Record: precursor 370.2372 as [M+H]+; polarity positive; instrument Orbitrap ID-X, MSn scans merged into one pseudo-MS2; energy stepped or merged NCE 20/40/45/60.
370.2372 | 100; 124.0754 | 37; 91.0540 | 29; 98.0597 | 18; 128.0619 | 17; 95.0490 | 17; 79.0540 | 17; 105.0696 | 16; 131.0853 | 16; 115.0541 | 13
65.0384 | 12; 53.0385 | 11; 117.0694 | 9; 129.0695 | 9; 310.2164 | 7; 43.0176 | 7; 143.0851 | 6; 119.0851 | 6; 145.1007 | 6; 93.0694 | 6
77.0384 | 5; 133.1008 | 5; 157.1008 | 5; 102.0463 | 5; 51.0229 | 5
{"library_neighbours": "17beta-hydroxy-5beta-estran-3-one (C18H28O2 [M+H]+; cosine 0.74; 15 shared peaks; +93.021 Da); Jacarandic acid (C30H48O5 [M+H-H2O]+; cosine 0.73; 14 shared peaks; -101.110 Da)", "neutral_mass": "369.2304", "formula": "C23H31NO3", "name": "Norgestimate", "smiles": "C#CC1(OC(C)=O)CCC2C3CCC4=CC(=NO)CCC4C3CCC21CC"}
